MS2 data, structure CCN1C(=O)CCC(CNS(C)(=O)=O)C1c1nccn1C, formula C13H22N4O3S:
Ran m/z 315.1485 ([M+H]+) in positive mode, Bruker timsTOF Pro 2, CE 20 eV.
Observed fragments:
strong (>30%): 270.0912 [C11H16N3O3S+] 315.1492 [C13H23N4O3S+]
medium (5-30%): 138.0921 [C8H12NO+] 208.1453 [C11H18N3O+] 220.1454 [C12H18N3O+]
weak (<5%): 83.0613 [C4H7N2+] 163.0875 [C9H11N2O+] 233.0970 [C9H17N2O3S+]
Ion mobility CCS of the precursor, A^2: 165.3
